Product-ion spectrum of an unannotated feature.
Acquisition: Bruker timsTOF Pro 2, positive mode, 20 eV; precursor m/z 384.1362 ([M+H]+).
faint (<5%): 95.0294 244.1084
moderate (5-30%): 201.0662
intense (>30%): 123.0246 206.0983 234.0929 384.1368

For [M+H]+ the neutral molecule weighs 384.1362 - 1.0073 = 383.1289.
Mass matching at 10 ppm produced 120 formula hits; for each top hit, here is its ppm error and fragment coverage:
C13H18FN9O2S +0.3 ppm, 100%
C17H19F2N3O5 -0.9 ppm, 100%
C20H18FN3O4 +2.1 ppm, 100%
C10H16F3N9O4 +3.1 ppm, 100%
C18H23F2N3S2 -3.2 ppm, 100%
Both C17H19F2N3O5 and C20H18FN3O4 rationalize the MS/MS pattern to the same extent, and the correct formula is C20H18FN3O4 (+2.1 ppm, RDBE 13).
What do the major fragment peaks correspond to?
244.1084 C13H14N3O2+, loss of C7H5FO2
234.0929 C13H13FNO2+, loss of C7H6N2O2
206.0983 C12H13FNO+, loss of C8H6N2O3
201.0662 C11H9N2O2+, loss of C9H10FNO2
123.0246 C7H4FO+, loss of C13H15N3O3
Suggested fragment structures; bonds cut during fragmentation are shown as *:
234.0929 *C(=O)C1CCN(C(=O)c2ccc(F)cc2)CC1
206.0983 *C1CCN(C(=O)c2ccc(F)cc2)CC1
123.0246 *C(=O)c1ccc(F)cc1
The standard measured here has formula C20H18FN3O4 and structure O=C(Nc1ccc2oc(=O)[nH]c2c1)C1CCN(C(=O)c2ccc(F)cc2)CC1.
Alternative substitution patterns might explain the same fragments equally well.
